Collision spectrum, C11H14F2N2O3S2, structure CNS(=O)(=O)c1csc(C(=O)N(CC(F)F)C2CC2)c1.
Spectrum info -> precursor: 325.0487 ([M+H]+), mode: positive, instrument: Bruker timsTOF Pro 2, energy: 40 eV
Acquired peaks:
- ++ 5-30%: 68.049 [C4H6N+] 70.995 78.034 [C5H4N+] 98.990 110.990 [C5H3OS+] 112.021 126.986 140.017 205.976
- +++ >30%: 82.995 [C4H3S+] 174.952 [C5H3O3S2+] 203.979 [C6H6NO3S2+]
CCS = 167.7
